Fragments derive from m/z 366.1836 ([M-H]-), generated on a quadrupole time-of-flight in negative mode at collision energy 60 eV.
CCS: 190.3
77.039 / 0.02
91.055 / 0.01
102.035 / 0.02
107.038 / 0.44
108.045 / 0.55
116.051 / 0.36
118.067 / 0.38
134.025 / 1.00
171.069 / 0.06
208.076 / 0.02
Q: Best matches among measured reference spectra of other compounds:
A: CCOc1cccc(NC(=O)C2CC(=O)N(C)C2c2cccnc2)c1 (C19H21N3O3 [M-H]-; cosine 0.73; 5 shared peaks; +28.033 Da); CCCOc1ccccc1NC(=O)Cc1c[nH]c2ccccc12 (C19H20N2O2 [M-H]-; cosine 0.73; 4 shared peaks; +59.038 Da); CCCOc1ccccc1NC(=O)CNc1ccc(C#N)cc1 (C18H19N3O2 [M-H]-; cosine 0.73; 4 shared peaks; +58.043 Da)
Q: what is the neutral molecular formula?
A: C21H25N3O3
Q: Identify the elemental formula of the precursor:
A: C21H24N3O3-
Q: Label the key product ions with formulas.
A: 134.025 C7H4NO2-; 118.067 C8H8N-; 116.051 C8H6N-; 108.045 C6H6NO-; 107.038 C6H5NO-
Q: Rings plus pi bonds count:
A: 11
Q: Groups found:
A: amide; tertiary amine; benzene ring
Q: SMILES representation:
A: CCOc1ccccc1NC(=O)C(c1ccccc1)N1CC(C)(C(N)=O)C1
